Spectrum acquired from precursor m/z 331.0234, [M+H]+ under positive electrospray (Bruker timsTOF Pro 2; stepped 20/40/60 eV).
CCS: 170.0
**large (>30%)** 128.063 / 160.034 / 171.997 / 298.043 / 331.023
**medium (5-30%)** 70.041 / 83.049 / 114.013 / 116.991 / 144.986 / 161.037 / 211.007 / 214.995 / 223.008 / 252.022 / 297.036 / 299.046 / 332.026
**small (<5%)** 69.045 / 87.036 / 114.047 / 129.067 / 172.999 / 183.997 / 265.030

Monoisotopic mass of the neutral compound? 330.0154. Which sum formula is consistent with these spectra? C12H9ClF2N4OS. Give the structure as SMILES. FCCn1ncnc1CSc1nc2cc(F)cc(Cl)c2o1. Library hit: 7-chloro-5-fluoro-2-({[1-(2-fluoroethyl)-1H-1,2,4-triazol-5-yl]methyl}sulfanyl)-1,3-benzoxazole.
